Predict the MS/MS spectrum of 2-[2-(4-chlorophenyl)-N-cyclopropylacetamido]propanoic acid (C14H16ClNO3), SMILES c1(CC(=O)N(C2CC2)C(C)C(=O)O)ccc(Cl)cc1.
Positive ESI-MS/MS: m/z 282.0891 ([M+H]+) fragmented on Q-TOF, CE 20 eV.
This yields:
"m/z","intensidad","asignación"
"130.0870","1.000","C6H12NO2+"
"125.0160","0.384","C7H6Cl+"
"102.0919","0.032","C5H12NO+"
"84.0814","0.462","C5H10N+"
CCS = 163.1
